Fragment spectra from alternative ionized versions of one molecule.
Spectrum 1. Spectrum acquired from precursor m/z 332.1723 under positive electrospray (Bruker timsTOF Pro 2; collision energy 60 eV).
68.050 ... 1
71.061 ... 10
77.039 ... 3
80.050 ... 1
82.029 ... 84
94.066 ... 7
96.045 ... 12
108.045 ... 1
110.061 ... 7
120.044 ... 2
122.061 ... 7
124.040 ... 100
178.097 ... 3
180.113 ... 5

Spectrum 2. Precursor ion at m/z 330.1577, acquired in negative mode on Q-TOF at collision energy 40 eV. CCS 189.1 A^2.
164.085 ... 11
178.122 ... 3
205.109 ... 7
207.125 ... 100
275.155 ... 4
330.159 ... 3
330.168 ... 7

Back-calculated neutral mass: 331.1650 from 332.1723 as [M+H]+; 331.1650 from 330.1577 as [M-H]-.
Proposed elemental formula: C16H21N5O3
Write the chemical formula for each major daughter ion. from the [M+H]+ precursor, 180.113 C9H14N3O+, 178.097 C9H12N3O+, 124.040 C6H6NO2+, 96.045 C5H6NO+, 82.029 C4H4NO+
Top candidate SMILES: C1CN(C(=O)c2nc(C)oc2C)CC1c1cc(O)nc(N(C)C)n1
